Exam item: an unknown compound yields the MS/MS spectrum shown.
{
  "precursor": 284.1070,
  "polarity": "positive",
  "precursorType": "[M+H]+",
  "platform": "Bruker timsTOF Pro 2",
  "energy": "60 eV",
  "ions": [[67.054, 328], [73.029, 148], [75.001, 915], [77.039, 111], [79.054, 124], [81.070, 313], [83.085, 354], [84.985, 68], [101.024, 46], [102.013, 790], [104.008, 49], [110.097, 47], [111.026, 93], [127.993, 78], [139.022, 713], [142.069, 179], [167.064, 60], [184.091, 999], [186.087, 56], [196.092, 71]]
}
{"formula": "C12H17N3O3S", "smiles": "O=C(O)CCC(=O)Nc1nnc(C2CCCCC2)s1", "name": "3-[(5-cyclohexyl-1,3,4-thiadiazol-2-yl)carbamoyl]propanoic acid"}
